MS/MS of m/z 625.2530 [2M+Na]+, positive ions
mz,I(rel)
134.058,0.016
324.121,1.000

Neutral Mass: 301.1314
Formula: C17H19NO4
Fragments: 324.121 C17H19NNaO4+
Smiles: CC(=O)N1CCC(OC(=O)c2cc3cc(C)c(C)cc3o2)C1
Instrument: Bruker timsTOF Pro 2
Collision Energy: 40 eV
Ccs: 238.7
